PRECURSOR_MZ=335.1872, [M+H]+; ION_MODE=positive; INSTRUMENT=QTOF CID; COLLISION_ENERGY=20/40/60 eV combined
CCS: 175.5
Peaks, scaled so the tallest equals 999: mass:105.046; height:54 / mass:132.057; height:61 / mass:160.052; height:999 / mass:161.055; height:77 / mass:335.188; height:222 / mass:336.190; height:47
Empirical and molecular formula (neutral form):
C20H22N4O
Name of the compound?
1-{5-methylpyrazolo[1,5-a]pyrimidine-3-carbonyl}-2-(2-phenylethyl)pyrrolidine
Elucidated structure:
Cc1ccn2ncc(C(=O)N3CCCC3CCc3ccccc3)c2n1
